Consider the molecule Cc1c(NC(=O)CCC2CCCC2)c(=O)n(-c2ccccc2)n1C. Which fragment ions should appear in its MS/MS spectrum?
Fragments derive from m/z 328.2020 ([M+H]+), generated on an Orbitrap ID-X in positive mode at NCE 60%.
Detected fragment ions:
large:
55.054 [C4H7+], 56.049 [C3H6N+], 79.054 [C6H7+], 83.060 [C4H7N2+], 107.085 [C8H11+]
medium:
81.070 [C6H9+], 97.101 [C7H13+], 159.092 [C10H11N2+]
